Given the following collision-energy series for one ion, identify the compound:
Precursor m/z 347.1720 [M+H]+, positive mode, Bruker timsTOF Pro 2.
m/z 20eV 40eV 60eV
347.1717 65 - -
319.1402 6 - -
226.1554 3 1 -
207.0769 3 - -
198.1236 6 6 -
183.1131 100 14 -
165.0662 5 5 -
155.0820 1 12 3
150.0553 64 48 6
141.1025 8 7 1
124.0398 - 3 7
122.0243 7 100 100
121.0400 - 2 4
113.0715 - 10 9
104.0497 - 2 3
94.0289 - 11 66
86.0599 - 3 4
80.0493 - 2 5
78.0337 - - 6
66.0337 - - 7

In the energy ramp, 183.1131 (C9H15N2O2+) starts as the base peak and 122.0243 (C6H4NO2+) ends as it.
FRAGMENTS: 183.1131 C9H15N2O2+, 155.0820 C7H11N2O2+, 150.0553 C8H8NO2+, 122.0243 C6H4NO2+, 94.0289 C5H4NO+
FORMULA: C17H22N4O4
NAME: 4-(2-ethoxypyridine-3-carbonyl)-2-[5-(propan-2-yl)-1,3,4-oxadiazol-2-yl]morpholine
SMILES: CCOc1ncccc1C(=O)N1CCOC(c2nnc(C(C)C)o2)C1
